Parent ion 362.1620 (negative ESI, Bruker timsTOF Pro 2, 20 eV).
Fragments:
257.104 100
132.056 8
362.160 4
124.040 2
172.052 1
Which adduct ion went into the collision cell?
[M-H]-
Molecular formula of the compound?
C20H21N5O2
RDB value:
13
Write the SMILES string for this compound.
O=C(CNC(=O)C1CC1)Nc1nc2ccccc2n1CCc1ccccn1
Name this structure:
2-(cyclopropylformamido)-N-{1-[2-(pyridin-2-yl)ethyl]-1H-1,3-benzodiazol-2-yl}acetamide
